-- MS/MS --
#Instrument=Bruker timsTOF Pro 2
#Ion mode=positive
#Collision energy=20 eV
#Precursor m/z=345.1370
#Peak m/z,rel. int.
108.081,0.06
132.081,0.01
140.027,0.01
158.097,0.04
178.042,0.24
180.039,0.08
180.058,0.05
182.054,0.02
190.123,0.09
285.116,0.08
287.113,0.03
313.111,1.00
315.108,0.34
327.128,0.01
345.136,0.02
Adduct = [M+H]+
Formula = C19H21ClN2O2
Precursor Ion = C19H22ClN2O2+
Fragments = 313.111 C18H18ClN2O+; 285.116 C17H18ClN2+; 190.123 C12H16NO+; 180.058 C10H11ClN+; 178.042 C10H9ClN+; 158.097 C11H12N+; 108.081 C7H10N+
Neutral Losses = CH4O (methanol) to 313.111
Smiles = COCc1cccc(NC2CCCN(c3ccccc3Cl)C2=O)c1
Name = 1-(2-chlorophenyl)-3-{[3-(methoxymethyl)phenyl]amino}piperidin-2-one
